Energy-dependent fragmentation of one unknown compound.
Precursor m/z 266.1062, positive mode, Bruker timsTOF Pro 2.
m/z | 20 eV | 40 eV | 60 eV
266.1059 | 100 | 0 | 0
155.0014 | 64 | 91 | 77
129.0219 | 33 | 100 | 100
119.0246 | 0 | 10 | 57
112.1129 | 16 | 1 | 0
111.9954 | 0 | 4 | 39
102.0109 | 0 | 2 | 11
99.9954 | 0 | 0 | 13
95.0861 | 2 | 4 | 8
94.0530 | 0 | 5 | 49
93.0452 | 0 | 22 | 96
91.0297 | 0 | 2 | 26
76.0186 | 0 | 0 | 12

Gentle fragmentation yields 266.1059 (C13H17ClN3O+) as the main ion, while stronger fragmentation makes 129.0219 (C5H6ClN2+) the main ion.
ADDUCT: [M+H]+
FRAGMENTS: 155.0014 C6H4ClN2O+; 129.0219 C5H6ClN2+; 119.0246 C6H3N2O+; 112.1129 C7H14N+; 111.9954 C5H3ClN+; 94.0530 C5H6N2+; 93.0452 C5H5N2+; 91.0297 C5H3N2+
FORMULA: C13H16ClN3O
NAME: 3-{bicyclo[2.2.1]heptan-1-yl}-1-(5-chloropyridin-3-yl)urea
SMILES: O=C(Nc1cncc(Cl)c1)NC12CCC(CC1)C2
